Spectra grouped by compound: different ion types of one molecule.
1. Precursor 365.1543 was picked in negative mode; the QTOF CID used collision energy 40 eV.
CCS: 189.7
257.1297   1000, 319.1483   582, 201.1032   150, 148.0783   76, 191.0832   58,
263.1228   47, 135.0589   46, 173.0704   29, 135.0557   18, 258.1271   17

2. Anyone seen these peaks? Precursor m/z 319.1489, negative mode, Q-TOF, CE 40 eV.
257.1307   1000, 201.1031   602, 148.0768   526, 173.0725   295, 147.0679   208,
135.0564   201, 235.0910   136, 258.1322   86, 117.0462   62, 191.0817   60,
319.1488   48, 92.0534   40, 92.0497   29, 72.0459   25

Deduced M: 320.1561 from 365.1543 as [M+HCOO]-, 320.1562 from 319.1489 as [M-H]-.
Formula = C17H24N2O2S
Fragments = from the [M-H]- precursor, 257.1307 C15H17N2O2-; 201.1031 C12H13N2O-; 173.0725 C10H9N2O-; 148.0768 C9H10NO-; 147.0679 C9H9NO-
Smiles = CCSC1CCCC1NC(=O)c1cccc(NC(=O)CC)c1
